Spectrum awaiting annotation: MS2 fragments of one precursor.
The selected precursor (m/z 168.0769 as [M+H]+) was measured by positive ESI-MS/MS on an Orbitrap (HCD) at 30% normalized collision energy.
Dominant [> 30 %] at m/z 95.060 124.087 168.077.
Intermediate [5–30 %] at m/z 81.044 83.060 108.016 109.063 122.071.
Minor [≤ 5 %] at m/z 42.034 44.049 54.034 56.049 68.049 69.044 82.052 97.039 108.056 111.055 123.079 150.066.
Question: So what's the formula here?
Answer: C7H9N3O2
Question: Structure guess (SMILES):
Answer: CN(CC(=O)O)c1cnccn1
Question: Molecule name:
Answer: 2-[methyl(pyrazin-2-yl)amino]acetic acid
